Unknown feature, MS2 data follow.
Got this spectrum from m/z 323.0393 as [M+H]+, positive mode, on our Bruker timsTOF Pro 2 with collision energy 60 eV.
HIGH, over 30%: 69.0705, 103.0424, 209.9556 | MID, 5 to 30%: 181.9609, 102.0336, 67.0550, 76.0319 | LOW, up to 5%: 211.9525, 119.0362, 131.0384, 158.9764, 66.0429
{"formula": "C14H15BrN2O2", "smiles": "Brc1ccc2oc(CNC(=O)C3(C)CCC3)nc2c1", "name": "N-[(5-bromo-1,3-benzoxazol-2-yl)methyl]-1-methylcyclobutane-1-carboxamide"}
